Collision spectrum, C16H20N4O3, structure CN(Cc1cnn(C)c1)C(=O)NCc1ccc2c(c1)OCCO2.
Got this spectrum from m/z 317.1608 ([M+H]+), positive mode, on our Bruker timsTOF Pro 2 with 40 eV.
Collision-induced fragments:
m/z;интенсивность;отнесение
149.060;100;C9H9O2+
95.061;49;C5H7N2+
131.049;9;C9H7O+
123.046;8;C7H7O2+
138.064;7;
120.057;5;C6H6N3+
121.064;3;C8H9O+
231.022;3;
Ion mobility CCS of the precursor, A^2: 173.2
